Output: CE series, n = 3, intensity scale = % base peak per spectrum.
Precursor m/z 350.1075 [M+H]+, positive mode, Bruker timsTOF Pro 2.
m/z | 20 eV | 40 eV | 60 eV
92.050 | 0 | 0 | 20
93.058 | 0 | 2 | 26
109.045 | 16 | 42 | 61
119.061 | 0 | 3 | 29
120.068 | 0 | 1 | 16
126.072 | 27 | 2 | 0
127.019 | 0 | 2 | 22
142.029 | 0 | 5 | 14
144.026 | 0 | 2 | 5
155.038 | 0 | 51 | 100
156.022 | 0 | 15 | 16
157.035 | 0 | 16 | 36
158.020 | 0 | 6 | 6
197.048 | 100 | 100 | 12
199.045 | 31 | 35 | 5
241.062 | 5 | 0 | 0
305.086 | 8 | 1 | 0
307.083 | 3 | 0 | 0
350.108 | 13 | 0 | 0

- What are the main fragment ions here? 156.022 C7H7ClNO+; 126.072 C7H9FN+; 120.068 C7H8N2+; 119.061 C7H7N2+; 109.045 C7H6F+; 92.050 C6H6N+
- Elemental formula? C17H17ClFN3O2
- SMILES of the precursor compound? CC(=O)Nc1ccc(NCC(=O)NCc2ccccc2F)c(Cl)c1
